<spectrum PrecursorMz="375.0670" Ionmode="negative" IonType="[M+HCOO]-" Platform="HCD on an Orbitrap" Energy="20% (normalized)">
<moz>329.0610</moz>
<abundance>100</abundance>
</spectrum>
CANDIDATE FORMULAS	C8H14Cl2F2N8 (+0.4 ppm), C10H20Cl2N4O2S (+1.2 ppm), C21H11FO3 (-1.3 ppm), C16H12ClFN4O (+1.3 ppm), C16H11F5O2 (+2.7 ppm); 46 CHNOPSFCl formulas within 5 ppm
FORMULA	C16H12ClFN4O
PRECURSOR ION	C17H13ClFN4O3-
SMILES	O=C(NCc1ccc(F)c(Cl)c1)c1ccc(-n2cccn2)nc1
